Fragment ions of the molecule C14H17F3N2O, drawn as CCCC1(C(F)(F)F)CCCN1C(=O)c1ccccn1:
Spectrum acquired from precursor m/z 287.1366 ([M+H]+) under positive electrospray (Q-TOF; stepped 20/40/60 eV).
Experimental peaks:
Peak m/z | rel. int. | annotation
---: | ---: | ---:
78.0343 | 90 | C5H4N+
106.0294 | 45 | C6H4NO+
247.1251 | 11 | C14H16FN2O+
287.1373 | 100 | C14H18F3N2O+
